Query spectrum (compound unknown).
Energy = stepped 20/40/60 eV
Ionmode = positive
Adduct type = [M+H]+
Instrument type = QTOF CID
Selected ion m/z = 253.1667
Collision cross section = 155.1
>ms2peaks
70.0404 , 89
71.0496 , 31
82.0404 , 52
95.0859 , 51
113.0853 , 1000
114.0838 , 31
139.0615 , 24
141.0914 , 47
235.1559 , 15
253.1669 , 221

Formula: C12H20N4O2
Give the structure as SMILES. CCC1OCCCC1C(=O)N(C)Cc1nnc[nH]1
